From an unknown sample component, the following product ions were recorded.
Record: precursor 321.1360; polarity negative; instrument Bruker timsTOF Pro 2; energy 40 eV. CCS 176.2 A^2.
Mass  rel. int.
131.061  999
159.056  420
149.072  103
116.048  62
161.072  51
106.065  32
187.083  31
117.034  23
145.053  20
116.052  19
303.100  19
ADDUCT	[M-H]-
FORMULA	C18H18N4O2
SMILES	Cc1cccc(NCc2nnc(Cc3ccccc3)o2)c1C(N)=O
NAME	2-{[(5-benzyl-1,3,4-oxadiazol-2-yl)methyl]amino}-6-methylbenzamide
